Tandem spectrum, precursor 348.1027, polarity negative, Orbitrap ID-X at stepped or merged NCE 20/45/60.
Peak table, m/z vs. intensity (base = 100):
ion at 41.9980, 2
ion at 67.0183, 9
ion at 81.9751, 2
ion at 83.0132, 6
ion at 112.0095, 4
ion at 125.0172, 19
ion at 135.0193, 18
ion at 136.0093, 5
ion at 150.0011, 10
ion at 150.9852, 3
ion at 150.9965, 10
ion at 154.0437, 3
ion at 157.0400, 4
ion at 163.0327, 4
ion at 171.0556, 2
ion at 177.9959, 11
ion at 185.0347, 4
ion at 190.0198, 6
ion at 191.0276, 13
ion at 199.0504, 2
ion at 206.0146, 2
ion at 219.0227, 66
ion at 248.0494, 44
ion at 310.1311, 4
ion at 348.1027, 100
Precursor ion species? [M-H]-. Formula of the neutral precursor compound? C16H19N3O4S. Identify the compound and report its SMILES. c1(NC(=O)c2ccoc2)nc2c(s1)CN(C(=O)OC(C)(C)C)CC2.
